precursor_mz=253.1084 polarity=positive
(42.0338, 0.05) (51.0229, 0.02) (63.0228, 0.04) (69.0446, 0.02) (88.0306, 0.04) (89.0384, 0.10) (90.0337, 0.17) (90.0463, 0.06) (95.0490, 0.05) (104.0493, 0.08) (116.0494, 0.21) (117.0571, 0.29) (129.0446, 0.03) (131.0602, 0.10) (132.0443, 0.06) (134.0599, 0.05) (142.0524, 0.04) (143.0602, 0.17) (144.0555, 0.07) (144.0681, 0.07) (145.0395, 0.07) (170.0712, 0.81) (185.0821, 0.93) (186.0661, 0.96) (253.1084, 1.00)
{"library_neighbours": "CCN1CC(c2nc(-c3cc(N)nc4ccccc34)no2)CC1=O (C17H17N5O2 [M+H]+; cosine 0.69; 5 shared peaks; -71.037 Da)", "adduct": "[M+H]+", "formula": "C14H12N4O", "fragments": "185.0821 C10H9N4+, 145.0395 C8H5N2O+, 144.0681 C9H8N2+, 143.0602 C9H7N2+, 131.0602 C8H7N2+", "rdbe": "11", "smiles": "c1cc(-c2noc(C3CC3)n2)cc(-n2ccnc2)c1", "instrument": "Orbitrap ID-X, MSn scans merged into one pseudo-MS2", "collision_energy": "NCE 20/40/45/60 merged"}
